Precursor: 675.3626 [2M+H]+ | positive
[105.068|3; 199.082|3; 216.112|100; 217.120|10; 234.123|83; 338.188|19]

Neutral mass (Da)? 337.1790. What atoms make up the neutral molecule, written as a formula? C20H23N3O2. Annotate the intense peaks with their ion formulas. 338.188 C20H24N3O2+, 234.123 C12H16N3O2+, 216.112 C12H14N3O+. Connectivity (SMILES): c1cccc(C(C)Nc2ccccc2NC(=O)C2CCCC(=O)N2)c1. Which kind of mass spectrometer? Bruker timsTOF Pro 2. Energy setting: 40 eV. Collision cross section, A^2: 253.0.
